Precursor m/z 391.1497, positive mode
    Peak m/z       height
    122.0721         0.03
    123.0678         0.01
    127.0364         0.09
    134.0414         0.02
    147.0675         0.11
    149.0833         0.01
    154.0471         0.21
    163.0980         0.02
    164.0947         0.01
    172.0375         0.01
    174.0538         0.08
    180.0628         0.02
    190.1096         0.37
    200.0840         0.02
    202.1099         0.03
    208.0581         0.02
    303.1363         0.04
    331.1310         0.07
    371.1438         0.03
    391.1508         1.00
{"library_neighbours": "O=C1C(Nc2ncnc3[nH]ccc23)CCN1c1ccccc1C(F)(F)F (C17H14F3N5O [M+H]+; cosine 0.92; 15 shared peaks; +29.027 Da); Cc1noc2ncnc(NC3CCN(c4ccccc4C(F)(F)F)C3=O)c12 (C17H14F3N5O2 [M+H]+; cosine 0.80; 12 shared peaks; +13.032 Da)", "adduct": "[M+H]+", "neutral_mass": "390.1416", "formula": "C18H17F3N6O", "fragments": "371.1438 C18H17F2N6O+, 331.1310 C18H15N6O+, 174.0538 C8H7F3N+", "smiles": "Cc1nc(NC2CCN(c3ccccc3C(F)(F)F)C2=O)c2cnn(C)c2n1", "name": "3-({1,6-dimethyl-1H-pyrazolo[3,4-d]pyrimidin-4-yl}amino)-1-[2-(trifluoromethyl)phenyl]pyrrolidin-2-one", "instrument": "Bruker timsTOF Pro 2", "collision_energy": "stepped 20/40/60 eV", "ccs": "187.1"}
